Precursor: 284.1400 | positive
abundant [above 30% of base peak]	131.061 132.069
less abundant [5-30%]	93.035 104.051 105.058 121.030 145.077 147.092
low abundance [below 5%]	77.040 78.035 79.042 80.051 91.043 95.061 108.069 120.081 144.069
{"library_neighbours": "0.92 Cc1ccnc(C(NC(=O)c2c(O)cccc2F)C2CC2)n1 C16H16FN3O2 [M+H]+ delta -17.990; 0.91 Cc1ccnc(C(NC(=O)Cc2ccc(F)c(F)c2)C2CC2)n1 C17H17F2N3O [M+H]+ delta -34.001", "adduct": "[M+H]+", "candidate_formulas": "C8H19ClFN7O (+1.3 ppm), C16H17N3O2 (+2.3 ppm), C11H18ClN7 (+5.3 ppm), C9H22FN5S2 (+9.4 ppm), C13H21N3O2S (-9.6 ppm); 20 CHNOPSFCl formulas within 10 ppm", "formula": "C16H17N3O2", "fragments": "147.092 C9H11N2+, 145.077 C9H9N2+, 132.069 C8H8N2+, 131.061 C8H7N2+, 121.030 C7H5O2+, 105.058 C7H7N+, 104.051 C7H6N+, 93.035 C6H5O+", "diagnostic_ions": "77.040 = phenyl", "smiles": "Cc1ccnc(C(NC(=O)c2ccccc2O)C2CC2)n1", "instrument": "Bruker timsTOF Pro 2", "collision_energy": "60 eV", "ccs": "165.9"}
